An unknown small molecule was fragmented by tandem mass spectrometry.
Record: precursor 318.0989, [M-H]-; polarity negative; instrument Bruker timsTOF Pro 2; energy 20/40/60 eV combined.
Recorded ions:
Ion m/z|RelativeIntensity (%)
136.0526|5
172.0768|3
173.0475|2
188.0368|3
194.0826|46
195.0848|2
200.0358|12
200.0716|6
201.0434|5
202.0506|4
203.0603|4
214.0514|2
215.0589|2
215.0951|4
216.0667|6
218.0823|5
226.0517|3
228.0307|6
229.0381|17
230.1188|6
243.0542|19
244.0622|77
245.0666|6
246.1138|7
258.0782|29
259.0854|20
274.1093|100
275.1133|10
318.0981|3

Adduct [M-H]- -> M = 318.0989 + 1.0073 = 319.1062 Da
Note: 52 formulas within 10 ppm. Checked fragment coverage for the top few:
C16H17NO6 +1.8 ppm, 96%
C10H18N5O5P +5.1 ppm, 94%
C8H20F2N5O2PS +5.8 ppm, 95%
C9H14FN7O5 +6.7 ppm, 96%
Coverage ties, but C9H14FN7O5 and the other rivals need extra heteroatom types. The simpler C16H17NO6 is right (+1.8 ppm; RDBE 9).
MS2 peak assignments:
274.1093 C15H16NO4-, loss of carbon dioxide (CO2)
259.0854 C14H13NO4-, loss of C2H3O2
258.0782 C14H12NO4-, loss of C2H4O2
244.0622 C13H10NO4-, loss of C3H6O2
194.0826 C10H12NO3-, loss of C6H4O3
Substructure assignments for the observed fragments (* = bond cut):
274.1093 *c1ccc(CNC(=O)c2cc(OC)c(C)c(OC)c2)o1
194.0826 *NC(=O)c1cc(OC)c(C)c(OC)c1
Identified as O(C)c1cc(C(=O)NCc2ccc(C(=O)O)o2)cc(OC)c1C (molecular formula C16H17NO6).
